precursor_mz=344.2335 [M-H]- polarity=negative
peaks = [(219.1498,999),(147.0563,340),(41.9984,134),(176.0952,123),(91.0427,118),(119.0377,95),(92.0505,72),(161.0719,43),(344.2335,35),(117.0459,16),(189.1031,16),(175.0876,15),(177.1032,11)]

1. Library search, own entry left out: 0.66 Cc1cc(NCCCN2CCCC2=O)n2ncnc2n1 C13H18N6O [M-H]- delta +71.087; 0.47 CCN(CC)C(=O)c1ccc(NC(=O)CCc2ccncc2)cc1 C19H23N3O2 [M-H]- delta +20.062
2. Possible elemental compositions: C15H32ClN7 (0.0 ppm), C15H31F4N3O (+1.3 ppm), C13H28FN9O (+2.0 ppm), C20H31N3O2 (-2.5 ppm), C18H30F3N3 (+4.6 ppm); 7 CHNOPSFCl formulas within 5 ppm
3. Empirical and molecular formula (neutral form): C20H31N3O2
4. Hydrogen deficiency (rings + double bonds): 7
5. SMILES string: CCCN(CCC)C(=O)c1ccc(NC(=O)NC2CCCCC2)cc1
6. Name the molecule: 4-{[(cyclohexylamino)carbonyl]amino}-N,N-dipropylbenzamide
7. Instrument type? Orbitrap ID-X, MSn scans merged into one pseudo-MS2
8. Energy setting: NCE 20/30/40/60 merged
